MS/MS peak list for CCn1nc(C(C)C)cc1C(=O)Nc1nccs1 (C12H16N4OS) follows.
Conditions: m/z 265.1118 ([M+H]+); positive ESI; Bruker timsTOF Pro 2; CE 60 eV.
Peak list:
mz,intensity,formula
67.0418,4,
79.0546,3,
82.0653,3,
93.0453,3,C5H5N2+
94.0533,33,C5H6N2+
122.0482,41,C6H6N2O+
137.0717,100,C7H9N2O+
165.1033,7,C9H13N2O+
Ion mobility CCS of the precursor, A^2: 162.1
